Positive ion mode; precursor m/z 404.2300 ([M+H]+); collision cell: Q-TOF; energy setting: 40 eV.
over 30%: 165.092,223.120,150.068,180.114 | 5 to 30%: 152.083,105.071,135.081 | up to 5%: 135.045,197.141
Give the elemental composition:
C20H29N5O4
Predicted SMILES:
O=c1n(CCCNC(=O)NC(C)c2cc(OC)ccc2OC)nc2n1CCCC2
Give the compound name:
1-[1-(2,5-dimethoxyphenyl)ethyl]-3-(3-{3-oxo-2H,3H,5H,6H,7H,8H-[1,2,4]triazolo[4,3-a]pyridin-2-yl}propyl)urea
